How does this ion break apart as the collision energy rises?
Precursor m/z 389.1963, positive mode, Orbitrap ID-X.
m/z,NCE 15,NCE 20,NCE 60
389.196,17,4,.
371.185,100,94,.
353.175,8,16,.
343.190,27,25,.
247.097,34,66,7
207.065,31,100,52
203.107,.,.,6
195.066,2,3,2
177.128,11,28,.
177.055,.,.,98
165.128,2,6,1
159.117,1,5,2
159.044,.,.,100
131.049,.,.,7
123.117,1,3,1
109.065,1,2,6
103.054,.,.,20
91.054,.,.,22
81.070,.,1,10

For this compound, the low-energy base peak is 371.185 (C22H27O5+) and the high-energy base peak is 159.044 (C10H7O2+).
{"adduct": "[M+H]+", "fragments": "371.185 C22H27O5+; 353.175 C22H25O4+; 343.190 C21H27O4+; 247.097 C14H15O4+; 207.065 C11H11O4+; 177.128 C12H17O+; 177.055 C10H9O3+; 159.044 C10H7O2+", "formula": "C22H28O6", "class": "Terpene lactones", "smiles": "COc1c(C)c2c(c(O)c1CC=C(C)CCC=C(C)CCC(=O)O)C(=O)OC2", "name": "Mycophenolic acid IV"}
